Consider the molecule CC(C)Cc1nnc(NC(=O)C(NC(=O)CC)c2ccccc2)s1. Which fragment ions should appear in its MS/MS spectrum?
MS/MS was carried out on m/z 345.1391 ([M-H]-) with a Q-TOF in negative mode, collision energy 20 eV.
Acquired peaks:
high [over 30%]: 345.139 [C17H21N4O2S-],188.072 [C11H10NO2-],156.060 [C6H10N3S-]
mid [5 to 30%]: 289.113 [C14H17N4OS-]
low [up to 5%]: 230.094,174.067,162.091 [C10H12NO-]
CCS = 193.7
